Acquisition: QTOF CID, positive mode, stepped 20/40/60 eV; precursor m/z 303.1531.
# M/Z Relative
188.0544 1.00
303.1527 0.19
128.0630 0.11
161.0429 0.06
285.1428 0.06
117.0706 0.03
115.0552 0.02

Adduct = [M+H]+
Neutral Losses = H2O (water) to 285.1428
Formula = C17H22N2OS
Smiles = Cc1ncsc1-c1ccc(CN2CCCC(C)(O)C2)cc1
